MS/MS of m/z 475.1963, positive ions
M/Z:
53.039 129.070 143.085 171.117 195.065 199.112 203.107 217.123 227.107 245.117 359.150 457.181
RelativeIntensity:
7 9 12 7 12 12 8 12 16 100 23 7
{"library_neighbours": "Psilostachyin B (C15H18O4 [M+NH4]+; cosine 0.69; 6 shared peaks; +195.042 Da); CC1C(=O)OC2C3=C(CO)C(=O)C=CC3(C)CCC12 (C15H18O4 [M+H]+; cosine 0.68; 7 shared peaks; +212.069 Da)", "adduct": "[M+H]+", "neutral_mass": "474.1890", "formula": "C25H30O9", "rdbe": "11", "class": "Terpene lactones", "np_class": "Terpenoids > Sesquiterpenoids", "smiles": "C=C1CC(OC(=O)C(=CCO)COC(=O)C(C)=CCO)C2C(=C)C(=O)OC2C2C(C)C(=O)CC12", "main_family": "Asteraceae", "instrument": "Orbitrap ID-X", "collision_energy": "NCE 15/20/60 merged"}
